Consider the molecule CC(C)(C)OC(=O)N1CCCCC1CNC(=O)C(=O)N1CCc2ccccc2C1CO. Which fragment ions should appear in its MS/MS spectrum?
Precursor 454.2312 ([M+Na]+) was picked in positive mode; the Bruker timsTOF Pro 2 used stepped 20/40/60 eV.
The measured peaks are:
Low (up to 5%): [196.0741 137.1045 336.1701 209.0909]
High (over 30%): [454.2319 240.0629 398.1684 354.1793]
